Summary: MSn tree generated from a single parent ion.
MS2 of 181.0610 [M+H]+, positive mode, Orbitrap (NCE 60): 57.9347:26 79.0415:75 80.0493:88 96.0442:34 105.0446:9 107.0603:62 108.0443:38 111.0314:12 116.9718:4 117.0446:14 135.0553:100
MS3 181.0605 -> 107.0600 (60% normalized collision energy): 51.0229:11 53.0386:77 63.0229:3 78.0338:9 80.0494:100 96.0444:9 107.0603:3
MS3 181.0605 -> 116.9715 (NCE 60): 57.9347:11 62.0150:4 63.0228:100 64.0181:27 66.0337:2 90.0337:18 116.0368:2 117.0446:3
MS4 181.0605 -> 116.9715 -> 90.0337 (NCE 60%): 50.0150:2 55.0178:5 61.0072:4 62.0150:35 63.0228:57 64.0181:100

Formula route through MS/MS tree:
C8H9N2O3+ -(C2H2O3)-> C6H7N2+
- What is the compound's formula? C8H8N2O3
- Proposed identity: Nicotinuric acid
- Top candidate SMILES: O=C(O)CNC(=O)c1cccnc1
